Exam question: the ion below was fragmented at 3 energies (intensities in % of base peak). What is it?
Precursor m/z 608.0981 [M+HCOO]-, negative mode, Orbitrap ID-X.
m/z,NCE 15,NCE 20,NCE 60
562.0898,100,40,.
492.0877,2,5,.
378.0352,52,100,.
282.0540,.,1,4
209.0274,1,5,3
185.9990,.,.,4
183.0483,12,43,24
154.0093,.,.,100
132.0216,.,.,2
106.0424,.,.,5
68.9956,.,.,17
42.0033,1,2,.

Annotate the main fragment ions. 183.0483 C9H11O2S-, 68.9956 CF3-. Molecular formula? C25H20F7NO4S. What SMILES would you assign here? CCS(=O)(=O)c1ccc(CC(=O)Nc2ccc(-c3ccc(C(O)(C(F)(F)F)C(F)(F)F)cc3F)cc2)cc1.
